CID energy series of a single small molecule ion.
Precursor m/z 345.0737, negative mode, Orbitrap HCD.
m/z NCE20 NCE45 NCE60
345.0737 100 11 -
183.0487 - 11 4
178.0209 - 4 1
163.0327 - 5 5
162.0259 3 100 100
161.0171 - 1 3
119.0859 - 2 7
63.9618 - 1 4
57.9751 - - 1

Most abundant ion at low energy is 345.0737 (C17H17N2O2S2-); at high energy it is 162.0259 (C8H6N2S-).
adduct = [M-H]-
fragments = 183.0487 C9H11O2S-; 162.0259 C8H6N2S-
formula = C17H18N2O2S2
smiles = Cc1cc(C)c(S(=O)(=O)Nc2nc3c(C)cccc3s2)c(C)c1
name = 2,4,6-trimethyl-N-(4-methyl-1,3-benzothiazol-2-yl)benzenesulfonamide
